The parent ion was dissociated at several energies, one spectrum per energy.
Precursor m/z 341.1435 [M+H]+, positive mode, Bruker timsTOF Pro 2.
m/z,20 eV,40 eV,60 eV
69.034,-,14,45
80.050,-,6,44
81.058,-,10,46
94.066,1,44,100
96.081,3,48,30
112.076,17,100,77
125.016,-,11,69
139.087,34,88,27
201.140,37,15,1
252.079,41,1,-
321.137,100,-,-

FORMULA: C17H22ClFN2O2
SMILES: CC1(F)CNCCN(C(=O)C2CCOC2c2ccc(Cl)cc2)C1
